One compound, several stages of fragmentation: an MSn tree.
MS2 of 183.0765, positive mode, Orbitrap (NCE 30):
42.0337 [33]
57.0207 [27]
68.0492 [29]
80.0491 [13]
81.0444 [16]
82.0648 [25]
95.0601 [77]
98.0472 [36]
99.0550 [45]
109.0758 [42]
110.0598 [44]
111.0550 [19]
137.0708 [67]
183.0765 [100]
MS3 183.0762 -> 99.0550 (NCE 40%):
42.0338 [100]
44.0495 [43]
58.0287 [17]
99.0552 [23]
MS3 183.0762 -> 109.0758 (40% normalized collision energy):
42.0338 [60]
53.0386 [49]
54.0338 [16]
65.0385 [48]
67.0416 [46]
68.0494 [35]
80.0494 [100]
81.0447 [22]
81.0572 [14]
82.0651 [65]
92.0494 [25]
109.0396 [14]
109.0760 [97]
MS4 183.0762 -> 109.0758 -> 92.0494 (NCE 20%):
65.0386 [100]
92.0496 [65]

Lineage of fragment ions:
C8H11N2O3+ -(C4H4O2)-> C4H7N2O+
C8H11N2O3+ -(C2H2O3)-> C6H9N2+ -(H3N)-> C6H6N+
1. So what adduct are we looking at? [M+H]+
2. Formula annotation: C8H10N2O3
3. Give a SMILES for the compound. Cn1cc(OC2(C(=O)O)CC2)cn1
